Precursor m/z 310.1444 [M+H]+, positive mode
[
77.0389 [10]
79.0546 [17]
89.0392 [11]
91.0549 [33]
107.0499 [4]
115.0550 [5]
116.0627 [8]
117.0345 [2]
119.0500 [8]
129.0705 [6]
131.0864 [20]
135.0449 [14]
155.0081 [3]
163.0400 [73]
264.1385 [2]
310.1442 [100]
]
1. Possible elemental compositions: C19H19NO3 (+2.0 ppm), C11H20F5NO3 (+2.6 ppm), C13H20N5O2P (+5.4 ppm), C14H25F2NS2 (-8.2 ppm); 32 CHNOPSFCl formulas within 10 ppm
2. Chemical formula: C19H19NO3
3. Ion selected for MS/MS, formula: C19H20NO3+
4. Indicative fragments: 91.0549 = benzyl/tropylium; 77.0389 = phenyl
5. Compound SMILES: CC1Cc2ccccc2CN1C(=O)c1cccc(CC(=O)O)c1
6. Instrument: Bruker timsTOF Pro 2
7. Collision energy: 20/40/60 eV combined
8. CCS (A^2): 174.3
